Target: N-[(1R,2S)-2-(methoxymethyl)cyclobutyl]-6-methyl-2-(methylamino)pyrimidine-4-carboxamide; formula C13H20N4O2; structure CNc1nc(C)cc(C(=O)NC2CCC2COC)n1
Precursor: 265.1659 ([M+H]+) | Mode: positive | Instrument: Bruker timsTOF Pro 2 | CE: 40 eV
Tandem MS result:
122.072;999 (C6H8N3+), 138.103;939, 95.061;846 (C5H7N2+), 165.114;783 (C8H13N4+), 81.046;245, 97.077;81, 148.088;49 (C8H10N3+), 124.088;47 (C6H10N3+), 82.067;39 (C5H8N+)
